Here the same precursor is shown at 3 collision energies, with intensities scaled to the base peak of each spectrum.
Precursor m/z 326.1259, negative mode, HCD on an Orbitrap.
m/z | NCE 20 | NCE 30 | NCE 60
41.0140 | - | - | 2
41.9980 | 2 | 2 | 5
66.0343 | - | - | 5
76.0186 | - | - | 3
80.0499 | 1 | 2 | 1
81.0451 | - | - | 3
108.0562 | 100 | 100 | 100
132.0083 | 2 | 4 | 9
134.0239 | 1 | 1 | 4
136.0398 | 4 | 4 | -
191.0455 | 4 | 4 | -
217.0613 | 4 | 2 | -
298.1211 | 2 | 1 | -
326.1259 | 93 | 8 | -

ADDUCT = [M-H]-
FRAGMENTS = 108.0562 C5H6N3-
FORMULA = C16H17N5O3
SMILES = c12cc(NC(=O)N3CC(n4cc(C5CC5)nn4)C3)ccc1OCO2
